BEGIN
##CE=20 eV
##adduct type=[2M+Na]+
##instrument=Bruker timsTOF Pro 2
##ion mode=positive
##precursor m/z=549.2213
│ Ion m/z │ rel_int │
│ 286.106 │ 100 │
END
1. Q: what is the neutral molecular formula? C14H17NO4
2. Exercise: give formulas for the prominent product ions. 286.106 C14H17NNaO4+
